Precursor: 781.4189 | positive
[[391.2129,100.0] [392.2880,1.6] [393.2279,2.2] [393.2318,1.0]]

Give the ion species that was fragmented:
[2M+H]+
Determine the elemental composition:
C23H26N4O2
Instrument:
Bruker timsTOF Pro 2
Which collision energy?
20 eV
CCS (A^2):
288.8
